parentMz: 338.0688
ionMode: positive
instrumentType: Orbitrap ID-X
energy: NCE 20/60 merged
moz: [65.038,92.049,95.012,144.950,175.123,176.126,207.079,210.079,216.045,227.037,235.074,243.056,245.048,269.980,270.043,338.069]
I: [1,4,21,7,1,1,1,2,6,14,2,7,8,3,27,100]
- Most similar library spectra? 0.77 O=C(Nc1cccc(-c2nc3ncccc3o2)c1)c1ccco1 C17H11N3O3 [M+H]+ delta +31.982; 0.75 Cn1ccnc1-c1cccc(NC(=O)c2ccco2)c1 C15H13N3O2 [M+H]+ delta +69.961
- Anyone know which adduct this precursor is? [M+H]+
- Write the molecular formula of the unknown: C18H12ClN3O2
- Formula, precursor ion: C18H13ClN3O2+
- Fragmentation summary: 270.043 C14H9ClN3O+, 227.037 C13H8ClN2+, 95.012 C5H3O2+
- Structural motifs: amide; benzene ring; furan; imidazole; aryl chloride
- Output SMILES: O=C(Nc1ccc(Cl)c(-c2nc3ccccc3[nH]2)c1)c1ccco1
